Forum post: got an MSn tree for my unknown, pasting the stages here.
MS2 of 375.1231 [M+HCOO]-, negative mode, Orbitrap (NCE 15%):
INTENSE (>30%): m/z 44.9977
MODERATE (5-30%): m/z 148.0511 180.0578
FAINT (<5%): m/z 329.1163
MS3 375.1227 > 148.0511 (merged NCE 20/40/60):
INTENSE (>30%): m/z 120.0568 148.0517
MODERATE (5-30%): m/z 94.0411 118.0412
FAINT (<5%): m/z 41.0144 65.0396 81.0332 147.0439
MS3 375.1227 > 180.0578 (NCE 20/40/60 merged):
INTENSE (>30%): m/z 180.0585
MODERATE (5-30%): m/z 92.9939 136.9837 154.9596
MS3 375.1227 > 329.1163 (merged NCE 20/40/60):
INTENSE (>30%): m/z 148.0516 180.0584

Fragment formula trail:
C18H20ClN4O3- -(C11H14ClNO2)-> C7H6N3O-
C18H20ClN4O3- -(C8H9N3O3)-> C10H11ClN-
C18H20ClN4O3- -(CH2O2)-> C17H18ClN4O-
What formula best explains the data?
C17H19ClN4O
Report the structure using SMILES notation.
CC1(C)CN(C(=O)C2CCc3nncn3C2)c2cccc(Cl)c21
